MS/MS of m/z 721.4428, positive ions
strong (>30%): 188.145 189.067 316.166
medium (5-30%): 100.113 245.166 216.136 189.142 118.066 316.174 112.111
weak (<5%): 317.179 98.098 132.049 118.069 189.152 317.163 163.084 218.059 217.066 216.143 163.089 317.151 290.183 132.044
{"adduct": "[2M+H]+", "formula": "C19H28N4O3", "fragments": "316.166 C17H22N3O3+; 245.166 C15H21N2O+; 189.067 C10H9N2O2+; 188.145 C13H18N+; 118.066 C8H8N+; 112.111 C7H14N+; 100.113 C6H14N+; 98.098 C6H12N+", "groups": "amide; imide; secondary amine; urea; benzene ring; piperidine", "smiles": "CCNC(=O)NC(=O)CNC(C(=O)N1CCC(C)CC1)c1ccccc1", "name": "3-ethyl-1-(2-{[2-(4-methylpiperidin-1-yl)-2-oxo-1-phenylethyl]amino}acetyl)urea", "instrument": "Bruker timsTOF Pro 2", "collision_energy": "60 eV"}
